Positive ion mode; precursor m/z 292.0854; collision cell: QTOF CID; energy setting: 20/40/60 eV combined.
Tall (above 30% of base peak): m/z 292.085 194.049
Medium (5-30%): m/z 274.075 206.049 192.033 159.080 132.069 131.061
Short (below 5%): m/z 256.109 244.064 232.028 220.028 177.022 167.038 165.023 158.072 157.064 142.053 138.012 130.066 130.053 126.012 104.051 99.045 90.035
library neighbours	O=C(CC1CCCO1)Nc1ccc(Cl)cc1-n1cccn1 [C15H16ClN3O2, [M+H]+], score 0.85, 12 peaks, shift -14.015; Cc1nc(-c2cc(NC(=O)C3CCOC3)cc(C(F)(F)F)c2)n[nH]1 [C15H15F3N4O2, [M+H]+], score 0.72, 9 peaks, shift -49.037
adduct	[M+H]+
neutral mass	291.0775
formula	C14H14ClN3O2
precursor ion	C14H15ClN3O2+
fragments	274.075 C14H13ClN3O+; 194.049 C9H9ClN3+; 192.033 C9H7ClN3+
smiles	c1ccn(-c2cc(Cl)ccc2NC(=O)C2CCOC2)n1
name	N-[4-chloro-2-(1H-pyrazol-1-yl)phenyl]oxolane-3-carboxamide
